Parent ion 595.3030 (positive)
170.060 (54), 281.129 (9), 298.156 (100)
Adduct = [2M+H]+
Neutral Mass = 297.1477
Formula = C17H19N3O2
Fragments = 298.156 C17H20N3O2+, 281.129 C17H17N2O2+, 170.060 C11H8NO+
Rdbe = 10
Smiles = O=C(N)C1CN(C(=O)c2ccc(C3(C#N)CC3)cc2)CC1C
Instrument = Bruker timsTOF Pro 2
Collision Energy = stepped 20/40/60 eV
Ccs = 240.8
